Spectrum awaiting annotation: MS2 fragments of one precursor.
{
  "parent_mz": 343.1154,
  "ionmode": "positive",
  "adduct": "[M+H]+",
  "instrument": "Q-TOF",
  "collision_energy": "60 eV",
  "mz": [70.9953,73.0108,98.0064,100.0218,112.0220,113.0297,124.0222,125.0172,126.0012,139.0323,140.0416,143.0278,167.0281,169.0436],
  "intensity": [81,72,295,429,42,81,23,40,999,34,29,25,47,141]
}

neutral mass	342.1072
formula	C15H22N2O3S2
rdbe	6
smiles	Cc1ncsc1C(=O)N(C1CCCCC1)C1CCS(=O)(=O)C1
